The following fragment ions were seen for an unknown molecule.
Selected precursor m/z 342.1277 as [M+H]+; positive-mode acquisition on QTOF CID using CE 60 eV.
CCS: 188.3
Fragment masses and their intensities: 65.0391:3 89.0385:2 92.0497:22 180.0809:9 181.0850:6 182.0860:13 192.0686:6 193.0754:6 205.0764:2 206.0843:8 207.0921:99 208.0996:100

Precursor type [M+H]+; M(neutral) = 342.1277 - 1.0073 = 341.1204 Da.
Candidates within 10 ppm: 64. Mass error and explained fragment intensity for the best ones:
C16H13F2N7 +1.1 ppm, 98%
C18H19N3O2S +1.8 ppm, 100%
C13H14F3N7O -2.3 ppm, 98%
C20H20ClNO2 +6.4 ppm, 98%
C11H16FN9OS +6.4 ppm, 100%
Equal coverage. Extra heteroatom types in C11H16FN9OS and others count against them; C18H19N3O2S stands (+1.8 ppm, RDBE 11).
Major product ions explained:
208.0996 C14H12N2+, loss of C4H8NO2S
207.0921 C14H11N2+, loss of C4H9NO2S
206.0843 C14H10N2+, loss of C4H10NO2S
193.0754 C13H9N2+, loss of C5H11NO2S
192.0686 C13H8N2+, loss of C5H12NO2S
Each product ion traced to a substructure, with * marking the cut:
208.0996 *c1cccc(-c2cn3cc(C)ccc3n2)c1
207.0921 *c1cccc(-c2cn3cc(C)ccc3n2)c1
206.0843 *c1cccc(-c2cn3cc(C)ccc3n2)c1
193.0754 *c1cccc(-c2cn3cc(*)ccc3n2)c1
Our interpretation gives 1-(3-{6-methylimidazo[1,2-a]pyridin-2-yl}benzenesulfonyl)pyrrolidine (C18H19N3O2S): Cc1ccc2nc(-c3cccc(S(=O)(=O)N4CCCC4)c3)cn2c1
